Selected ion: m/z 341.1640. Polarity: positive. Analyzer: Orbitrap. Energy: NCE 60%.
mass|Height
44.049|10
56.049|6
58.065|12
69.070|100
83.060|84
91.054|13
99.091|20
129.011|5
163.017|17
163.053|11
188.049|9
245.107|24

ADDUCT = [M+H]+
FORMULA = C15H24N4O3S
SMILES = Cn1cnc(S(=O)(=O)N2CCCN(C(=O)C3CCCC3)CC2)c1
